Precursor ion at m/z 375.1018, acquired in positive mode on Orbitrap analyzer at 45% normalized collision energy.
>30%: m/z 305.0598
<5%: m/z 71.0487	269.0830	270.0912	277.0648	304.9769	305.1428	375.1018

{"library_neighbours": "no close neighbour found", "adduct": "[M+H]+", "neutral_mass": "374.0946", "formula": "C18H16ClFN4O2", "smiles": "Nc1cc2c(Nc3ccc(F)c(Cl)c3)ncnc2cc1OC1CCOC1"}
